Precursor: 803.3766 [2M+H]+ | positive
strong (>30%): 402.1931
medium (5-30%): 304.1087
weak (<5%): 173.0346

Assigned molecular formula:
C23H23N5O2
Deduced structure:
Cn1ccnc1-c1cccc(NC(=O)c2ccccc2-c2nc(C(C)(C)C)no2)c1
Which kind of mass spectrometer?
Bruker timsTOF Pro 2
Collision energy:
20/40/60 eV combined
CCS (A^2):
273.6
